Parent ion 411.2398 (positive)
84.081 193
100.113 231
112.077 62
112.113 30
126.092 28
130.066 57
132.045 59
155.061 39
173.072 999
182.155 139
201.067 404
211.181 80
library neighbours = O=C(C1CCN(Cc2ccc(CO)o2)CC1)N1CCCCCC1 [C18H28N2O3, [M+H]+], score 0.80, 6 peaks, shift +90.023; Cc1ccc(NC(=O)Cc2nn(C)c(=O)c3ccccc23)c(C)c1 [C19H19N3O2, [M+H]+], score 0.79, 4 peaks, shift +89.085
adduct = [M+H]+
formula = C23H30N4O3
precursor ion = C23H31N4O3+
fragments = 201.067 C11H9N2O2+, 182.155 C11H20NO+, 173.072 C10H9N2O+, 100.113 C6H14N+, 84.081 C5H10N+
diagnostic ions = 84.081 = tetrahydropyridinium (piperidine type)
rdbe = 11
smiles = O=C(CCc1nc2ccccc2c(=O)[nH]1)N1CCC(C(=O)N2CCCCCC2)CC1
name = 2-{3-[4-(azepane-1-carbonyl)piperidin-1-yl]-3-oxopropyl}-3,4-dihydroquinazolin-4-one
instrument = Bruker timsTOF Pro 2
collision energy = 60 eV
ccs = 197.0
